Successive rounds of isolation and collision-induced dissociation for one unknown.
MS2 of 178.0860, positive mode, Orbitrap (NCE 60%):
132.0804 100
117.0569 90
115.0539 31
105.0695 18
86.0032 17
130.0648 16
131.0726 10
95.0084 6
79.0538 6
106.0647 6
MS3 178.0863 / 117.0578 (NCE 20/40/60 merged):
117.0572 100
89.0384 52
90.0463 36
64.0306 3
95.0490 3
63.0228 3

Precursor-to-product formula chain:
C10H12NO2+, minus C2H5O2 gives C8H7N+
{"adduct": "[M+H]+", "formula": "C10H11NO2", "smiles": "O=C(O)C1CCNc2ccccc21", "name": "1,2,3,4-tetrahydroquinoline-4-carboxylic acid"}
